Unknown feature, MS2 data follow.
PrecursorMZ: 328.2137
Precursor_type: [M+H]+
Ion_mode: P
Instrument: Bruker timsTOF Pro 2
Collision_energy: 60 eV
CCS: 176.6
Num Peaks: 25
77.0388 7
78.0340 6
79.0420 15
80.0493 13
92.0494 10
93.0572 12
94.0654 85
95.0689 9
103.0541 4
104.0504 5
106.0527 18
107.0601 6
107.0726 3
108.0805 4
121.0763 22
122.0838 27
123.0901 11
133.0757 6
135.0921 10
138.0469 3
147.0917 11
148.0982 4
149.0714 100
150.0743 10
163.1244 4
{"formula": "C18H25N5O", "groups": "amide, aniline nitrogen, pyridine, pyrrolidine, pyrazole", "smiles": "C1CC(c2c(C)nn(C)c2C)N(C(=O)c2ccc(N(C)C)nc2)C1"}
